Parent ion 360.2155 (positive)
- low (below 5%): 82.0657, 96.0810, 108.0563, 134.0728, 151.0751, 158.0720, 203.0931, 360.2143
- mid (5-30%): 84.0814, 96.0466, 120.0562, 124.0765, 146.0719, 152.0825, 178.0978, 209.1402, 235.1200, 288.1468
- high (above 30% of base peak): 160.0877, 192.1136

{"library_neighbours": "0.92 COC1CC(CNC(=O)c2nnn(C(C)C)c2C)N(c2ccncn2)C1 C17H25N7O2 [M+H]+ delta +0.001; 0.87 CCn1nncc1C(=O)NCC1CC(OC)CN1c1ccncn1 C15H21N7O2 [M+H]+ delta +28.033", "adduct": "[M+H]+", "candidate_formulas": "C17H25N7O2 (+3.5 ppm), C14H26F5N5 (-7.3 ppm), C25H26FN (+9.2 ppm), C18H34NO2PS (+9.6 ppm), C17H27F6N (+9.6 ppm); 34 CHNOPSFCl formulas within 10 ppm", "formula": "C17H25N7O2", "precursor_ion": "C17H26N7O2+", "fragments": "192.1136 C10H14N3O+; 160.0877 C9H10N3+; 120.0562 C6H6N3+", "smiles": "CCc1c(C(=O)NCC2CC(OC)CN2c2ccncn2)nnn1CC", "instrument": "Bruker timsTOF Pro 2", "collision_energy": "40 eV", "ccs": "188.2"}
